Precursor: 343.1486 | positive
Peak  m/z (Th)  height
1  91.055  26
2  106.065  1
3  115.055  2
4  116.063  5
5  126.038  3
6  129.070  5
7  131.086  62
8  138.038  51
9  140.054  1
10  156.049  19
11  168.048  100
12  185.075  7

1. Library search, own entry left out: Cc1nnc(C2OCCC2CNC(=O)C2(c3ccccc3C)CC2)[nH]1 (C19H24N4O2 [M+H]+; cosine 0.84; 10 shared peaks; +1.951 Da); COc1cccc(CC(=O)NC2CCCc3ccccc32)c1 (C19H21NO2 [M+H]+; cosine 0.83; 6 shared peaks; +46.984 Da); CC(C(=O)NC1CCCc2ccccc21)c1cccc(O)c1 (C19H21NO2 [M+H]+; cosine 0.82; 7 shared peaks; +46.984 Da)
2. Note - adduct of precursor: [M+H]+
3. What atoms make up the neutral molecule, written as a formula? C19H22N2O2S
4. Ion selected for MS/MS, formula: C19H23N2O2S+
5. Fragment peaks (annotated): 185.075 C8H13N2OS+, 168.048 C8H10NOS+, 156.049 C7H10NOS+, 138.038 C7H8NS+, 131.086 C10H11+, 129.070 C10H9+, 116.063 C9H8+, 91.055 C7H7+
6. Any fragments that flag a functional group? 91.055 = benzyl/tropylium
7. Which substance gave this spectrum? 2-phenyl-N-(2-{4H,6H,7H-pyrano[4,3-d][1,3]thiazol-2-yl}ethyl)pent-4-enamide
8. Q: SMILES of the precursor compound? C=CCC(C(=O)NCCc1nc2c(s1)COCC2)c1ccccc1
9. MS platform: Bruker timsTOF Pro 2
10. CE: 40 eV
